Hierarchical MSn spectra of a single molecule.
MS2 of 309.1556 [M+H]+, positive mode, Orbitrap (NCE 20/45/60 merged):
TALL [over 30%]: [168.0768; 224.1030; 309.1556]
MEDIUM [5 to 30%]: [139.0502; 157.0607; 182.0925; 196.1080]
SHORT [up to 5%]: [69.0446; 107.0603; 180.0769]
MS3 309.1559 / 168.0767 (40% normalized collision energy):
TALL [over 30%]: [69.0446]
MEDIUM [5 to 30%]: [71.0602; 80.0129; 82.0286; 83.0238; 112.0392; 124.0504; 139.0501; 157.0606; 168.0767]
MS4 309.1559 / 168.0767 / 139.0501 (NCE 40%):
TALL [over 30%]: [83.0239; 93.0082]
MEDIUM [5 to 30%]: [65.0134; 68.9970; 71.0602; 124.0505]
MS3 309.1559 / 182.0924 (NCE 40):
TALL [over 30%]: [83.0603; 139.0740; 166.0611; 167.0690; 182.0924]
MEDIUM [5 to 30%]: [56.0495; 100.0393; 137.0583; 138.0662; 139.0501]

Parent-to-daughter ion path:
C14H21N4O4+, minus C7H11NO2 gives C7H10N3O2+, minus CH3N gives C6H7N2O2+
C14H21N4O4+, minus C6H9NO2 gives C8H12N3O2+
Molecular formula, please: C14H20N4O4
Tentative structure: COc1cc(OC)nc(N2CCOC(C(=O)NC3CC3)C2)n1
